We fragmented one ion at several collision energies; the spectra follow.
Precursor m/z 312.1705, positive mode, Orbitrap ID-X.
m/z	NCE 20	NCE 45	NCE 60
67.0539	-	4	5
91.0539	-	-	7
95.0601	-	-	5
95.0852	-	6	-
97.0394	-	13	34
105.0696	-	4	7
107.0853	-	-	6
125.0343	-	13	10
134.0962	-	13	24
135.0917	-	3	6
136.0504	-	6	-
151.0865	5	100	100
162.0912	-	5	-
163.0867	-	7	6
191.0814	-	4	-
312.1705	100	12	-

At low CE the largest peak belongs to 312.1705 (C18H22N3O2+); by high CE, 151.0865 (C8H11N2O+) is largest.
1. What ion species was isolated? [M+H]+
2. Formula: C18H21N3O2
3. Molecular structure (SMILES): Cc1cccc(NC(=O)Cn2cnc3c(c2=O)CCCC3)c1C
